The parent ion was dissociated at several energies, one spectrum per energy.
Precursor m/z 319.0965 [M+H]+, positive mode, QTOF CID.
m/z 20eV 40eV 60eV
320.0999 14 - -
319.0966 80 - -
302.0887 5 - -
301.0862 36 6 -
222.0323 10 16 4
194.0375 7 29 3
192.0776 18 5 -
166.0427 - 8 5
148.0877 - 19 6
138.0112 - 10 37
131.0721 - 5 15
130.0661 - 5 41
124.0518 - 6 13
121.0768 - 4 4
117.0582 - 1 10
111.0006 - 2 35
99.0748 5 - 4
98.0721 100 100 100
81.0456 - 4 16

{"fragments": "301.0862 C15H14ClN4O+, 222.0323 C11H9ClNO2+, 194.0375 C10H9ClNO+, 192.0776 C9H10N3O2+, 148.0877 C8H10N3+, 138.0112 C7H5ClN+, 130.0661 C9H8N+, 117.0582 C8H7N+", "formula": "C15H15ClN4O2", "smiles": "Cc1cc(NC(=O)C2CCN(c3ccc(Cl)cc3)C2=O)[nH]n1"}
